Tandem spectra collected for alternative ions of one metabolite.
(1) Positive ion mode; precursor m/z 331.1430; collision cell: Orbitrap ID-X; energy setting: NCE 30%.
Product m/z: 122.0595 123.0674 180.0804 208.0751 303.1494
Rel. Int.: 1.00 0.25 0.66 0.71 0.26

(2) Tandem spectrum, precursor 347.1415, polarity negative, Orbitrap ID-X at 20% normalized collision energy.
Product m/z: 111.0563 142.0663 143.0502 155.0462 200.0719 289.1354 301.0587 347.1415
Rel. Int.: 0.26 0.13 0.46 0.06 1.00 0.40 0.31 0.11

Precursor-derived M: 348.1463 from 331.1430 as [M+H-H2O]+, 348.1488 from 347.1415 as [M-H]-.
FORMULA: C21H20N2O3
FRAGMENTS: from the [M-H]- precursor, 289.1354 C19H17N2O-, 200.0719 C12H10NO2-, 143.0502 C10H7O-
SMILES: CCOc1cccc(C=NNC(=O)COc2ccc3ccccc3c2)c1
